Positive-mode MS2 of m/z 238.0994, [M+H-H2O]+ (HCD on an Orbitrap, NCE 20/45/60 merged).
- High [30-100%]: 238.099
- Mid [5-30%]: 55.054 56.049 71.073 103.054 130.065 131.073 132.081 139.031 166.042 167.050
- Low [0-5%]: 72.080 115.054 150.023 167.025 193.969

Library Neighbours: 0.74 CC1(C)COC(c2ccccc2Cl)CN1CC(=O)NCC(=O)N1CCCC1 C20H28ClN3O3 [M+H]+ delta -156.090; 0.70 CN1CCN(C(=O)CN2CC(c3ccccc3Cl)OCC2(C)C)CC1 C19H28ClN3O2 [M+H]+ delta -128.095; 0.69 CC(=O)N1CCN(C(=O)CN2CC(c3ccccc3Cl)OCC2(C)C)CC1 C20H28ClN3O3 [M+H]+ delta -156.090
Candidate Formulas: C13H18ClNO2 (+0.3 ppm), C12H18NO3P (+1.0 ppm), C10H19ClFNO3 (-4.2 ppm); 10 CHNOPSFCl formulas within 5 ppm
Formula: C13H18ClNO2
Fragments: 166.042 C9H9ClN+, 139.031 C8H8Cl+, 132.081 C9H10N+, 131.073 C9H9N+, 130.065 C9H8N+, 103.054 C8H7+, 71.073 C4H9N+, 55.054 C4H7+
Class: Carbonyl compounds
Smiles: CC(NC(C)(C)CO)C(=O)c1cccc(Cl)c1
Name: hydroxybupropion
